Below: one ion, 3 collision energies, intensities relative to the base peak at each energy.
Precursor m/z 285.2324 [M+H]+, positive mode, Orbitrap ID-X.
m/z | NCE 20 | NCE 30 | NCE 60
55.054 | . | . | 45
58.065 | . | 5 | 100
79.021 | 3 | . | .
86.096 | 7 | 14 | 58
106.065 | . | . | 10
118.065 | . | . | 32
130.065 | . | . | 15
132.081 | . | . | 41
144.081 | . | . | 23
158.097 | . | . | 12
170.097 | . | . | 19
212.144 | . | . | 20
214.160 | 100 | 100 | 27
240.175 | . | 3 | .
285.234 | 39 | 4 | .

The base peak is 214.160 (C15H20N+) when the collision energy is low and 58.065 (C3H8N+) when it is high.
Main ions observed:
214.160 C15H20N+; 212.144 C15H18N+; 170.097 C12H12N+; 158.097 C11H12N+; 144.081 C10H10N+; 130.065 C9H8N+; 86.096 C5H12N+; 58.065 C3H8N+
What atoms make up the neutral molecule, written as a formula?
C19H28N2
Identify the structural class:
Indoles and derivatives / N-alkylindoles
Putative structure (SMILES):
CN(C)CCCn1c2c(c3ccccc31)CCCCCC2
Name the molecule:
Iprindole
